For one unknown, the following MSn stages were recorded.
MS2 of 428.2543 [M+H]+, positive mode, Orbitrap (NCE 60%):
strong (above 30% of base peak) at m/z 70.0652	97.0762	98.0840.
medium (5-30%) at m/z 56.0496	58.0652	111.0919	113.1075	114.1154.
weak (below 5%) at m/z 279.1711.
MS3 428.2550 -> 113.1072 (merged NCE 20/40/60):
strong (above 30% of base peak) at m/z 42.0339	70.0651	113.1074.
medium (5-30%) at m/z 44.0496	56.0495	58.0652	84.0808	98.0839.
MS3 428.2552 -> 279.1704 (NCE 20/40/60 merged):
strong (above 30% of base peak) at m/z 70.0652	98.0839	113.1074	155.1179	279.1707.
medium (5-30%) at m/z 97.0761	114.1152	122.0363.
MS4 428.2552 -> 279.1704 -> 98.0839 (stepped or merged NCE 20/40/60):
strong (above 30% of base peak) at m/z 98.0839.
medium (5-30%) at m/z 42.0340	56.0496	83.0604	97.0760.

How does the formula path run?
C24H34N3O4+ -(C18H21NO4)-> C6H13N2+
C24H34N3O4+ -(C9H11NO)-> C15H23N2O3+ -(C10H13O3)-> C5H10N2+
FORMULA	C24H33N3O4
SMILES	COc1ccccc1OCC(O)CN1CCN(CC(=O)Nc2c(C)cccc2C)CC1
NAME	ranolazine
